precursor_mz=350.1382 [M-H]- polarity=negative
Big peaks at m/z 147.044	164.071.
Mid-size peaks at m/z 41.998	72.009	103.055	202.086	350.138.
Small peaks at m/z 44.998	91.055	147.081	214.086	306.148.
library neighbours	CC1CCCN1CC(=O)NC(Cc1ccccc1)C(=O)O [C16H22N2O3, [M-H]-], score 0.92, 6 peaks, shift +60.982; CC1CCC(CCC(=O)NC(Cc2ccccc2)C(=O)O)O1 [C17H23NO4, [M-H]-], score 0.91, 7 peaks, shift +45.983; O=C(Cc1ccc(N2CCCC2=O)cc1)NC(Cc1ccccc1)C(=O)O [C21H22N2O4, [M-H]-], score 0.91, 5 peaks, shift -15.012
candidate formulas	C22H22FNS (-0.6 ppm), C16H21F4NO3 (-0.8 ppm), C13H22FN3O7 (+3.7 ppm), C21H21NO4 (-4.5 ppm); 33 CHNOPSFCl formulas within 5 ppm
formula	C21H21NO4
fragments	306.148 C20H20NO2-, 202.086 C12H12NO2-, 164.071 C9H10NO2-, 147.044 C9H7O2-, 103.055 C8H7-, 91.055 C7H7-, 72.009 C2H2NO2-, 41.998 CNO-
neutral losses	CO2 (carbon dioxide) to 306.148
smiles	c1oc2cc(C)c(C)cc2c1CC(=O)NC(Cc1ccccc1)C(=O)O
instrument	Orbitrap ID-X, MSn scans merged into one pseudo-MS2
collision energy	merged NCE 20/30/40/60
